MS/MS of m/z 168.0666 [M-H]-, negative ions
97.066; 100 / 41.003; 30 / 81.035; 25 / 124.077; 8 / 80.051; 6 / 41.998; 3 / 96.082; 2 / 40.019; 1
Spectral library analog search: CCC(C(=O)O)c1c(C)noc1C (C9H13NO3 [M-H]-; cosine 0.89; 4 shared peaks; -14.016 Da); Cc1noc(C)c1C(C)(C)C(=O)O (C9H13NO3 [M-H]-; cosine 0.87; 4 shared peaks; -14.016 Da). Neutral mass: 169.0739. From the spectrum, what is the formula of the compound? C8H11NO3. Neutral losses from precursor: CO2 (carbon dioxide) to 124.077. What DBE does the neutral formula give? 4. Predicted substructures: carboxylic acid. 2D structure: CC(C)(C)c1ocnc1C(=O)O. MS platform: Orbitrap ID-X. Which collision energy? NCE 60.
